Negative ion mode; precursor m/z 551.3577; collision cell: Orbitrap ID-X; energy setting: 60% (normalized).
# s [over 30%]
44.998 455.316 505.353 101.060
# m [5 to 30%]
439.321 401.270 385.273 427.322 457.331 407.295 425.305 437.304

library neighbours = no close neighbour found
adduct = [M+HCOO]-
neutral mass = 506.3607
formula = C30H50O6
fragments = 505.353 C30H49O6-, 455.316 C29H43O4-, 101.060 C5H9O2-
neutral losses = CH2O2 (formic acid from the adduct) to 505.353
class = Lipids and lipid-like molecules / Prenol lipids
np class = Terpenoids / Triterpenoids
smiles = CC1(C)CC2C3=CCC4C5(C)CCC(O)C(C)(CO)C5CCC4(C)C3(C)CC(O)C2(CO)C(O)C1O
